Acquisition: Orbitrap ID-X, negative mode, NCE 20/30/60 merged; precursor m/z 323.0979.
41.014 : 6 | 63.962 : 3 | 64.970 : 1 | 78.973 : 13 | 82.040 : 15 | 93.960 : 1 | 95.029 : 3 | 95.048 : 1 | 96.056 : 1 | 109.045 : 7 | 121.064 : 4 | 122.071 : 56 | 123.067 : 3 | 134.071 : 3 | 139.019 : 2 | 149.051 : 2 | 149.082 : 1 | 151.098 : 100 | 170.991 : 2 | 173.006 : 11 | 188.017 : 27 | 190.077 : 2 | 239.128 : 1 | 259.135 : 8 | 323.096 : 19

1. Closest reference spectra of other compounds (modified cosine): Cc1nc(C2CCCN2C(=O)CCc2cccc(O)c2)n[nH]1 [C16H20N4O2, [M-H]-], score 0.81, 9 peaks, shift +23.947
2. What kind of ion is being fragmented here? [M-H]-
3. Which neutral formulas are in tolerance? C18H22Cl2O (+1.3 ppm), C14H17FN4O2S (-1.4 ppm), C10H20ClF3N2O4 (-3.7 ppm); 30 CHNOPSFCl formulas within 5 ppm
4. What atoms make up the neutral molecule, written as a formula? C14H17FN4O2S
5. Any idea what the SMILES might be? Cc1nc(C2CCCN2S(=O)(=O)Cc2cccc(F)c2)n[nH]1
6. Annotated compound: 3-{1-[(3-FLUOROPHENYL)METHANESULFONYL]PYRROLIDIN-2-YL}-5-METHYL-4H-1,2,4-TRIAZOLE
